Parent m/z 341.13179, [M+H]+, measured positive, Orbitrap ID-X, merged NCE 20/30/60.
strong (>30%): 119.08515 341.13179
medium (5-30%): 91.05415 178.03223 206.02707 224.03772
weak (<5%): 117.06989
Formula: C19H20N2O2S
Name: N-[(2,5-DIMETHYLPHENYL)METHYL]-2,5-DIMETHYL-4-OXO-4H,5H-THIENO[3,2-C]PYRIDINE-3-CARBOXAMIDE
Smiles: Cc1ccc(C)c(CNC(=O)c2c(C)sc3ccn(C)c(=O)c23)c1
